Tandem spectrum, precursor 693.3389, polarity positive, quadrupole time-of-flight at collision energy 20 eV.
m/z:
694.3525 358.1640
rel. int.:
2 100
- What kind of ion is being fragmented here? [2M+Na]+
- Composition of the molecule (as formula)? C19H21N5O
- Give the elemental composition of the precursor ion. C38H42N10NaO2+
- Peak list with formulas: 358.1640 C19H21N5NaO+
